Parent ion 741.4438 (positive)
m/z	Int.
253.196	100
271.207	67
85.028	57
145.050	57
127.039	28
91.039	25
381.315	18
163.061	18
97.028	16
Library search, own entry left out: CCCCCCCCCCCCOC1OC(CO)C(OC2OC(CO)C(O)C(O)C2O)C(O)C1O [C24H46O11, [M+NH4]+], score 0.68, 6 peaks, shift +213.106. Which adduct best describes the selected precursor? [M+H-H2O]+. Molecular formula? C39H66O14. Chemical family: Lipids and lipid-like molecules > Steroids and steroid derivatives. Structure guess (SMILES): O1C(CO)C(O)C(O)C(O)C1OC1C(OC2CCC3(C)C(CCC4C3CCC3(C)C4C(O)C4OC(O)(CCC(C)C)C(C)C43)C2)OC(CO)C(O)C1O. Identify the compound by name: Anemarrhenasaponin I. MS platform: Orbitrap ID-X. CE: 20% (normalized).
